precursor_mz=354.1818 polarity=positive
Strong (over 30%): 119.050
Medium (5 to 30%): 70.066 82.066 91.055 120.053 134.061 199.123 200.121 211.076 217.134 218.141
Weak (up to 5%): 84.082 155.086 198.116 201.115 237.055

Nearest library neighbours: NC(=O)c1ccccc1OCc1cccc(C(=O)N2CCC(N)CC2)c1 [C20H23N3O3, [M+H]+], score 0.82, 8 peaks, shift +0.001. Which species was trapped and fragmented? [M+H]+. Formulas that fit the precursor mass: C15H26F3N3OS (-1.0 ppm), C20H23N3O3 (+1.6 ppm), C12H24F5N3O3 (+2.1 ppm), C10H24FN9O2S (-3.5 ppm); 48 CHNOPSFCl formulas within 10 ppm. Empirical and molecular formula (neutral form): C20H23N3O3. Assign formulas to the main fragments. 217.134 C13H17N2O+; 199.123 C13H15N2+; 134.061 C8H8NO+; 119.050 C8H7O+; 91.055 C7H7+. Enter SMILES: NCC1CCCN1C(=O)c1cccc(COc2ccccc2C(N)=O)c1. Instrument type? Bruker timsTOF Pro 2. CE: 40 eV. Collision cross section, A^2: 177.2.
